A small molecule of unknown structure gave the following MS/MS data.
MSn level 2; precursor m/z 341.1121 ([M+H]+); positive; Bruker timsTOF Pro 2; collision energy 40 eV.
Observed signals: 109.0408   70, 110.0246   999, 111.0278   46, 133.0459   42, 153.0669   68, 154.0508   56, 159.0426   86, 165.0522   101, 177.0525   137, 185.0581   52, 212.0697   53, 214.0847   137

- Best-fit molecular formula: C16H15F3N2O3
- Which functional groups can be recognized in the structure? amide, benzene ring, morpholine, trifluoromethyl
- Compound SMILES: Cc1ocnc1C(=O)N1CCOC(c2ccc(C(F)(F)F)cc2)C1
